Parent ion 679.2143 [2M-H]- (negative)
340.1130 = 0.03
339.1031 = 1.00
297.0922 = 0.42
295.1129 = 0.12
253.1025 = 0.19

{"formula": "C15H20N2O5S", "rdbe": "7", "smiles": "CC(=O)Nc1ccc(S(=O)(=O)N2CCCC2CCC(=O)O)cc1", "instrument": "Bruker timsTOF Pro 2", "collision_energy": "stepped 20/40/60 eV", "ccs": "244.7"}
